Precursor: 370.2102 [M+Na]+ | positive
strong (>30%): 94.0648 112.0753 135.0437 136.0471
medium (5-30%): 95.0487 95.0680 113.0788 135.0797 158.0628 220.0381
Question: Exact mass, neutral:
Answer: 347.2209
Question: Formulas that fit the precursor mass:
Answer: C19H29N3O3 (+0.3 ppm), C9H27F2N9O3 (+1.4 ppm), C12H29N9OS (-1.7 ppm), C14H29F4N3O2 (+4.0 ppm), C12H26FN9O2 (+4.7 ppm); 10 CHNOPSFCl formulas within 5 ppm
Question: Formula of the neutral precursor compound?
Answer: C19H29N3O3
Question: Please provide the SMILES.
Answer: CCN(CC)C(=O)CN1CCCN(C(=O)c2ccccc2OC)CC1
Question: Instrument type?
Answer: Orbitrap ID-X
Question: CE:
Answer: NCE 60%
